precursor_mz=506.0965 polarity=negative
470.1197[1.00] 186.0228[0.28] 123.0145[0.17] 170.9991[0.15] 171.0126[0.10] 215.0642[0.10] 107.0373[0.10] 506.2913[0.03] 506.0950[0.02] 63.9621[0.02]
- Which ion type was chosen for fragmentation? [M+Cl]-
- Anyone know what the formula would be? C23H25N3O4S2
- Major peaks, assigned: 470.1197 C23H24N3O4S2-, 215.0642 C12H11N2S-, 186.0228 C7H8NO3S-, 123.0145 C6H5NS-
- Write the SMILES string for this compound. COc1ccc(S(=O)(=O)NCCCC(=O)Nc2ccc(Sc3ccc(N)cc3)cc2)cc1
- What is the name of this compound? BI-6C9
- Instrument: Orbitrap ID-X
- Energy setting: merged NCE 15/20/60
